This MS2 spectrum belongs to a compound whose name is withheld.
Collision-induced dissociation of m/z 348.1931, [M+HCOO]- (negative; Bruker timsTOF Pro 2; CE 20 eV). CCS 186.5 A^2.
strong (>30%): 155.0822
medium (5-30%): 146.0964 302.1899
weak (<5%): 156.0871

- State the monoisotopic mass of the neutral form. 303.1947
- Formula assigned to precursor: C18H26N3O4-
- Peak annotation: 302.1899 C17H24N3O2-; 155.0822 C7H11N2O2-; 146.0964 C10H12N-
- Fragment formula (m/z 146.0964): C10H12N-
- Which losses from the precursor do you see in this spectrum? CH2O2 (formic acid from the adduct) to 302.1899
- Elemental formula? C17H25N3O2
- Compute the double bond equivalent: 7
- What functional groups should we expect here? amide, aniline nitrogen, benzene ring
- Structure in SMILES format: CCNC(=O)CNC(=O)CCN1c2ccccc2CCC1C
